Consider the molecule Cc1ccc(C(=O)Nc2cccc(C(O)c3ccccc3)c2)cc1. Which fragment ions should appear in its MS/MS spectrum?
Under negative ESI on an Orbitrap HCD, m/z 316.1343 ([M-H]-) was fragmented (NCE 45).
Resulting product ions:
316.134 100
92.050 91
41.998 25
118.029 22
210.092 20
238.087 14
91.055 13
224.071 8
